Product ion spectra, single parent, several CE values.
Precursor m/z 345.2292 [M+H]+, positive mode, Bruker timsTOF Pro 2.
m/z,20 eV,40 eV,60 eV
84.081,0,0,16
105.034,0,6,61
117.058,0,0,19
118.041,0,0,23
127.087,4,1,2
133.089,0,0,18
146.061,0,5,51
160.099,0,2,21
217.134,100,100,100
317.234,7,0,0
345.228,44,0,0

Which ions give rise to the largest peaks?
217.134 C13H17N2O+, 160.099 C10H12N2+, 146.061 C9H8NO+, 133.089 C9H11N+, 117.058 C8H7N+, 105.034 C7H5O+, 84.081 C5H10N+
Formula:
C19H28N4O2
2D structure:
CCN1CCN(c2ccc(C(=O)N3CCCNC(=O)C3C)cc2)CC1
